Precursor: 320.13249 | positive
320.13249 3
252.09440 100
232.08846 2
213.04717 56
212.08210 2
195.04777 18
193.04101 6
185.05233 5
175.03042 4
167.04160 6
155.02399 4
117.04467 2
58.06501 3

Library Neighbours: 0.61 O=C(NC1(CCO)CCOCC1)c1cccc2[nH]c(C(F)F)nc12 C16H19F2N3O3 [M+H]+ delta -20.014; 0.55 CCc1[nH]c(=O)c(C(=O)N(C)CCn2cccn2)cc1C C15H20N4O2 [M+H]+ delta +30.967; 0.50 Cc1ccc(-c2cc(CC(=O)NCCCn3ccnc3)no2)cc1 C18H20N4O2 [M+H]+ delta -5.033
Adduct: [M+H]+
Formula: C15H15F2N5O
Precursor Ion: C15H16F2N5O+
Smiles: CN(CCn1cccn1)C(=O)c1cccc2[nH]c(C(F)F)nc12
Instrument: Orbitrap ID-X
Collision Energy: NCE 20/30/60 merged
